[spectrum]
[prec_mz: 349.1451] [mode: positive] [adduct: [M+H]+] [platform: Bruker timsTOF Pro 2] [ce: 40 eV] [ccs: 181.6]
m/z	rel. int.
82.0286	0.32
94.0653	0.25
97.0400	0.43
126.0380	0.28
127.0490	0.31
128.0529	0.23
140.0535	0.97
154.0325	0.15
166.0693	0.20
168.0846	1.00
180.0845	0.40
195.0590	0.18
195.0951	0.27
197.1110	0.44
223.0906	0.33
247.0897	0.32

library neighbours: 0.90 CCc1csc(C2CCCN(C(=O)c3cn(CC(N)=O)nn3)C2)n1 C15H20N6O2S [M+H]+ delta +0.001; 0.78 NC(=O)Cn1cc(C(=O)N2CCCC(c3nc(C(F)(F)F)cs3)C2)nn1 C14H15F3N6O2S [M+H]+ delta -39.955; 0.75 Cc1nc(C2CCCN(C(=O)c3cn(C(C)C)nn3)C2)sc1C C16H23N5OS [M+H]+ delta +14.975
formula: C15H20N6O2S
smiles: Cc1nc(C2CCCN(C(=O)c3cn(CC(N)=O)nn3)C2)sc1C
